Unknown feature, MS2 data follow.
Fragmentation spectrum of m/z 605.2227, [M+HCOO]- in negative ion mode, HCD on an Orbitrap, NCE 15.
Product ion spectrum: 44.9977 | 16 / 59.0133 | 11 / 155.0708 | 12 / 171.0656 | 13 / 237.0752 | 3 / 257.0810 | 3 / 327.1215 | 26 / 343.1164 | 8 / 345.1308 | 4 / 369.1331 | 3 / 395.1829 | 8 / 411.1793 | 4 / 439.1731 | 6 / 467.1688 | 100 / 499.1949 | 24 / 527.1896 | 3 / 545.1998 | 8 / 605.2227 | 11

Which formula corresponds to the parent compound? C29H36O11. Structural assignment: COC(=O)C(O)C1C(C)(C)C(OC(C)=O)C2(O)C(=O)C1(C)C1CCC3(C)C(c4ccoc4)OC(=O)CC3C13OC23.
